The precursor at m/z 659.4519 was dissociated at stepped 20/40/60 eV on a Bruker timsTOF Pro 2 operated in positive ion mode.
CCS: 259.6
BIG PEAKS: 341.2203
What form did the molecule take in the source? [2M+Na]+. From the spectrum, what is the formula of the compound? C19H30N2O2.
